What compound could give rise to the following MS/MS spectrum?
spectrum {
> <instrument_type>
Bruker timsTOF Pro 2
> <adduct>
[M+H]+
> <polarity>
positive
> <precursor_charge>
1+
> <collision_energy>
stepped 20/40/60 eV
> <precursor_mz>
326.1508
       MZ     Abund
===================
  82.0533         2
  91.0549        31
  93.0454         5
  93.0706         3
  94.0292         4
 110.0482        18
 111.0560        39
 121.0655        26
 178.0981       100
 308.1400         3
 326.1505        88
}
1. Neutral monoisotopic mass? 325.1426
2. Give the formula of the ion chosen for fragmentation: C18H20N3O3+
3. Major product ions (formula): 308.1400 C18H18N3O2+; 178.0981 C9H12N3O+; 121.0655 C8H9O+; 111.0560 C5H7N2O+; 110.0482 C5H6N2O+; 94.0292 C5H4NO+; 93.0454 C5H5N2+; 91.0549 C7H7+
4. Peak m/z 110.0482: C5H6N2O+
5. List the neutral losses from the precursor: H2O (water) to 308.1400
6. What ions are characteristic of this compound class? 91.0549 = benzyl/tropylium
7. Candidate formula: C18H19N3O3
8. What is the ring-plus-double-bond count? 11
9. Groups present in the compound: amide; methoxy; nitrile; benzene ring; pyridine
10. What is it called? N-[3-(3-cyanopropoxy)pyridin-2-yl]-2-(2-methoxyphenyl)acetamide
11. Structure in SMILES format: COc1ccccc1CC(=O)Nc1ncccc1OCCCC#N
